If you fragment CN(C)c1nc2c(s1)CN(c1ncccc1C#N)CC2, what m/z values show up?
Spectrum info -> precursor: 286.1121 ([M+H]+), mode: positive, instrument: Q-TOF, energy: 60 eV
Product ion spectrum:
peak(78.035, 90);
peak(85.011, 138);
peak(88.022, 422);
peak(97.077, 84);
peak(99.014, 198);
peak(103.029, 173);
peak(105.045, 176);
peak(112.022, 192);
peak(114.038, 79);
peak(132.057, 122);
peak(140.041, 580);
peak(155.064, 999)
Collision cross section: 167.8
